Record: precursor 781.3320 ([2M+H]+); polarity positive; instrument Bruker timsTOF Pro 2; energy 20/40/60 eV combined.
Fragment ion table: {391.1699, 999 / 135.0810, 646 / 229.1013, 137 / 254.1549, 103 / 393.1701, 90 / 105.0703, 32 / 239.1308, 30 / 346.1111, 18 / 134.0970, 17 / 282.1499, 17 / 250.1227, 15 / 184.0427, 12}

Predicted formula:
C20H26N2O4S
Exercise: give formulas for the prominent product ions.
254.1549 C17H20NO+, 135.0810 C9H11O+, 105.0703 C8H9+
Which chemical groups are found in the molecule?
amide, methoxy, sulfonamide, benzene ring
Structure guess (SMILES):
COc1ccc(C)cc1CC(=O)Nc1cc(S(=O)(=O)N(C)C)cc(C)c1C
